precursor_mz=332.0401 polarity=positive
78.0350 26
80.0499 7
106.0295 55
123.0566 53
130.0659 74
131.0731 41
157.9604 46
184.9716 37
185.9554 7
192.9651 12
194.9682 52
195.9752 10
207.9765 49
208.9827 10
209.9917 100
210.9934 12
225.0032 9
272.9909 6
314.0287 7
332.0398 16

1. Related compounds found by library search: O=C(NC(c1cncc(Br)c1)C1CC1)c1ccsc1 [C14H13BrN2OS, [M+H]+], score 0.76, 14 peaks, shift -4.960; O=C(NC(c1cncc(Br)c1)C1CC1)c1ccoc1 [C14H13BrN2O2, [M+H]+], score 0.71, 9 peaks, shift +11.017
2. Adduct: [M+H]+
3. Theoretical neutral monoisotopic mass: 331.0320
4. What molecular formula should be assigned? C15H14BrN3O
5. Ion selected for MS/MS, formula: C15H15BrN3O+
6. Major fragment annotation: 209.9917 C9H9BrN+; 194.9682 C8H6BrN+; 130.0659 C9H8N+; 123.0566 C6H7N2O+; 106.0295 C6H4NO+
7. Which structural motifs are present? amide; pyridine; aryl bromide
8. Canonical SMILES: O=C(NC(c1cncc(Br)c1)C1CC1)c1ccncc1
9. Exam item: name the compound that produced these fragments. N-[(5-bromopyridin-3-yl)(cyclopropyl)methyl]pyridine-4-carboxamide
10. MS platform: Bruker timsTOF Pro 2
11. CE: 40 eV
12. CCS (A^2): 176.2
